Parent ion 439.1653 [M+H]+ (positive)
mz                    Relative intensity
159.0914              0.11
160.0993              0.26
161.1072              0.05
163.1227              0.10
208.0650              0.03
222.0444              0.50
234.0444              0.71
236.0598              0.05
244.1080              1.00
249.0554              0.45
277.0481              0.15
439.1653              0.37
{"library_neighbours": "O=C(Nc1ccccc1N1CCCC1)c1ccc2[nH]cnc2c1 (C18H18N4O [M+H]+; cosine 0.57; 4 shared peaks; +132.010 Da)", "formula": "C20H22N8O2S", "fragments": "249.0554 C9H9N6OS+; 234.0444 C9H8N5OS+; 163.1227 C10H15N2+; 160.0993 C10H12N2+; 159.0914 C10H11N2+", "smiles": "CN(C)c1nc2ncn3c(=O)n(CC(=O)N4CCN(c5ccccc5)CC4)nc3c2s1", "instrument": "Orbitrap ID-X", "collision_energy": "30% (normalized)"}
